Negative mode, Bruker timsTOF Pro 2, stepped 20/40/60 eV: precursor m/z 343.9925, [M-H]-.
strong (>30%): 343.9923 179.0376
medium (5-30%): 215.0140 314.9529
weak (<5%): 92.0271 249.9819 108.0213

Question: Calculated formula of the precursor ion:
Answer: C14H12Cl2NO3S-
Question: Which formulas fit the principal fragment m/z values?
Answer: 314.9529 C12H7Cl2NO3S-
Question: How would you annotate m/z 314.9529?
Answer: C12H7Cl2NO3S-
Question: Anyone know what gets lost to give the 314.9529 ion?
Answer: C2H5
Question: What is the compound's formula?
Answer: C14H13Cl2NO3S
Question: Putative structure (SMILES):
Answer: CCOc1ccc(S(=O)(=O)Nc2cc(Cl)ccc2Cl)cc1
